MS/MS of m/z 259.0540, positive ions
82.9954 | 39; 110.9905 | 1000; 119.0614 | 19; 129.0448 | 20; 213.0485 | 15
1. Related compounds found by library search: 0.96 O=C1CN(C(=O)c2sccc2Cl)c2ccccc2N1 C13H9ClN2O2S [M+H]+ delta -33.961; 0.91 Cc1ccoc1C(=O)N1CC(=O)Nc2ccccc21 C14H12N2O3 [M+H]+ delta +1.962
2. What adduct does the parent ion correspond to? [M+H]+
3. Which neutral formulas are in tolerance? C13H10N2O2S (+1.6 ppm), C11H15O3PS (-4.8 ppm), C7H12F2N2O4S (-7.2 ppm); 34 CHNOPSFCl formulas within 10 ppm
4. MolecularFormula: C13H10N2O2S
5. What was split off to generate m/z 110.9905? C8H8N2O
6. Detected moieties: amide, lactam, benzene ring, thiophene
7. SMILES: c1ccsc1C(=O)N1CC(=O)Nc2ccccc21
8. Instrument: Bruker timsTOF Pro 2
9. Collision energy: 40 eV
10. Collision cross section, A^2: 153.5
